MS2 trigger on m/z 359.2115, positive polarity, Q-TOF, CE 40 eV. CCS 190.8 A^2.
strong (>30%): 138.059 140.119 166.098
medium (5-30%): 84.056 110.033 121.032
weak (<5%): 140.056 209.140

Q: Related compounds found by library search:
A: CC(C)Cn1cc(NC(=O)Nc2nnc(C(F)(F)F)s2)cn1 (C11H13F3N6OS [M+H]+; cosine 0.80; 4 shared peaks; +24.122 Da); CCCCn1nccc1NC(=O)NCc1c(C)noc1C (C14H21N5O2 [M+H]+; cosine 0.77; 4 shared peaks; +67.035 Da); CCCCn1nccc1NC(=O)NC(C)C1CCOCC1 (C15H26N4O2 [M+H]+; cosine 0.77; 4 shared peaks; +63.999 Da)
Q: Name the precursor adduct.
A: [M+H]+
Q: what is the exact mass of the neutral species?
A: 358.2039
Q: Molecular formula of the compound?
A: C16H30N4O3S
Q: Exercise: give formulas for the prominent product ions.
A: 166.098 C8H12N3O+, 140.119 C7H14N3+, 138.059 C4H12NO2S+, 121.032 C4H9O2S+
Q: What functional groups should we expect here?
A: sulfone; urea; pyrazole
Q: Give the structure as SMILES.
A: CCS(=O)(=O)CCNC(=O)Nc1cc(C(C)(C)C)nn1C(C)(C)C
